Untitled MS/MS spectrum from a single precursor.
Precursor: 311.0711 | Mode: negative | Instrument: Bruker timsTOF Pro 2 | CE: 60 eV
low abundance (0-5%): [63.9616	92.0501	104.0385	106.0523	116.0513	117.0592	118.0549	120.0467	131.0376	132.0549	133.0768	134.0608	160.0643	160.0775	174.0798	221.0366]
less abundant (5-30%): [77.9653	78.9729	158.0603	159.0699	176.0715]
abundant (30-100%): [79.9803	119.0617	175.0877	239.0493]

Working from [M-H]-: M = 311.0711 + 1.0073 = 312.0784 Da.
70 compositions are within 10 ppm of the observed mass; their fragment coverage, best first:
C13H16N2O5S +1.2 ppm, 100%
C8H17ClN6O3S +4.0 ppm, 98%
C15H13N4O2P +2.4 ppm, 93%
Most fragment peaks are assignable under C13H16N2O5S, so it is kept (+1.2 ppm, RDBE 7).
The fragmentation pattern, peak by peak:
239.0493 C10H11N2O3S-, loss of C3H4O2
159.0699 C10H9NO-, loss of C3H6NO4S
158.0603 C10H8NO-, loss of C3H7NO4S
131.0376 C8H5NO-, loss of C5H10NO4S
116.0513 C8H6N-, loss of C5H9NO5S
79.9803 H2NO2S-, loss of C13H13NO3
78.9729 HNO2S-, loss of C13H14NO3
77.9653 NO2S-, loss of C13H15NO3
63.9616 O2S-, loss of C13H15N2O3
Fragment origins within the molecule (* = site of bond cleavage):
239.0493 *NS(=O)(=O)c1ccc2c(c1)CCCC(=O)N2
159.0699 *c1ccc2c(c1)CCCC(=O)N2
158.0603 *c1ccc2c(c1)CCCC(=O)N2
79.9803 *NS(*)(=O)=O
Our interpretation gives 3-(2-oxo-2,3,4,5-tetrahydro-1H-1-benzazepine-7-sulfonamido)propanoic acid (C13H16N2O5S): O=C(O)CCNS(=O)(=O)c1ccc2c(c1)CCCC(=O)N2
